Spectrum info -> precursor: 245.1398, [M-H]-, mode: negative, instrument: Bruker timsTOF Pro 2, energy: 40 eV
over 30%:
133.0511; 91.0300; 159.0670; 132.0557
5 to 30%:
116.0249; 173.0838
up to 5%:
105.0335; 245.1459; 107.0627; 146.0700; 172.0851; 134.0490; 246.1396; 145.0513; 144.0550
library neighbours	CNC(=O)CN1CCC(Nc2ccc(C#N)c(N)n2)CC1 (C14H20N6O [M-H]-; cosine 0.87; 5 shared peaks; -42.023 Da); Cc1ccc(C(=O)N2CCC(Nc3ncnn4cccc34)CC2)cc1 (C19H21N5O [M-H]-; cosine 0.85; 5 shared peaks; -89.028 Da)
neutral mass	246.1481
formula	C13H18N4O
fragments	159.0670 C8H7N4-, 133.0511 C6H5N4-, 132.0557 C7H6N3-, 116.0249 C6H2N3-, 91.0300 C5H3N2-
name	2-amino-6-{[1-(oxolan-3-yl)propan-2-yl]amino}pyridine-3-carbonitrile
smiles	CC(CC1CCOC1)Nc1ccc(C#N)c(N)n1
